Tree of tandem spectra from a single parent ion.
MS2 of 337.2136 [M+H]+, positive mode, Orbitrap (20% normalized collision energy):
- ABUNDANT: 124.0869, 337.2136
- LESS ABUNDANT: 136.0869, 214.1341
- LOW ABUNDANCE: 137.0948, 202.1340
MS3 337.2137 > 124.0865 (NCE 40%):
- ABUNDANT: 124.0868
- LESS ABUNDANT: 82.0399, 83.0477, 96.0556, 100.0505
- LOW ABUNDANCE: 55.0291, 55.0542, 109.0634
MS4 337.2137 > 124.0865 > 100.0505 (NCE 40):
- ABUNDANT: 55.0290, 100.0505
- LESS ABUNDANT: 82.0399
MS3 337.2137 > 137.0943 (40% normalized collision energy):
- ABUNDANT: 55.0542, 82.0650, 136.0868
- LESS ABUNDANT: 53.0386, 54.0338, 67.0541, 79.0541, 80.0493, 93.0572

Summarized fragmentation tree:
C19H25N6+ -(C13H15N3)-> C6H10N3+
C19H25N6+ -(C12H14N3)-> C7H11N3+
Formula	C19H24N6
Name	1-(2,5-dimethylphenyl)-5-methyl-N-({5H,6H,7H,8H-[1,2,4]triazolo[4,3-a]pyridin-3-yl}methyl)-1H-pyrazol-4-amine
Smiles	Cc1ccc(C)c(-n2ncc(NCc3nnc4n3CCCC4)c2C)c1
